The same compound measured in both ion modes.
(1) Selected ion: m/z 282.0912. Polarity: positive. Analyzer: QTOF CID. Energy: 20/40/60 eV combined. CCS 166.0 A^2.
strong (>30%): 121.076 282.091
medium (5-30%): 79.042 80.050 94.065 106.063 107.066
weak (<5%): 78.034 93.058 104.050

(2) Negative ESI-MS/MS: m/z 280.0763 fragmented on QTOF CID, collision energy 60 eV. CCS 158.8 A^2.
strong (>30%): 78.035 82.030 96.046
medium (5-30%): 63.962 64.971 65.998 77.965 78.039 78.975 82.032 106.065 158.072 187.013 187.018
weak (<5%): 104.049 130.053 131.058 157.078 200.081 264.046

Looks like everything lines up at 281.0839 from 282.0912 as [M+H]+; 281.0836 from 280.0763 as [M-H]- neutral.
What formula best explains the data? C12H15N3O3S
Which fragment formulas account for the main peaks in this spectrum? from the [M+H]+ precursor, 121.076 C7H9N2+, 94.065 C6H8N+, 80.050 C5H6N+, 79.042 C5H5N+
Structure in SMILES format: Cc1noc(C)c1S(=O)(=O)NC(C)c1ccncc1
